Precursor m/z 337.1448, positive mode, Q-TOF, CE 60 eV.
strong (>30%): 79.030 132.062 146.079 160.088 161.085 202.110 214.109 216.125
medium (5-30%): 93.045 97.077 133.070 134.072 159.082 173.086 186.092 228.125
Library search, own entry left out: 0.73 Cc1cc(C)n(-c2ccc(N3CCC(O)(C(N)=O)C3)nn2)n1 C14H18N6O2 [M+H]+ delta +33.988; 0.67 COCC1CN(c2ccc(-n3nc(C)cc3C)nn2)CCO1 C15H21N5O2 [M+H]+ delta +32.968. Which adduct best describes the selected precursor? [M+H]+. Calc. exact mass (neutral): 336.1368. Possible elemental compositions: C14H20N6O2S (+2.0 ppm), C16H20F4O3 (+7.9 ppm), C9H18F2N10S (-8.8 ppm); 63 CHNOPSFCl formulas within 10 ppm. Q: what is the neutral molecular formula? C14H20N6O2S. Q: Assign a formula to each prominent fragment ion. 214.109 C11H12N5+, 202.110 C10H12N5+, 79.030 C4H3N2+. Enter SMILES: Cc1cc(C)n(-c2ccc(N3CCC(S(N)(=O)=O)CC3)nn2)n1.
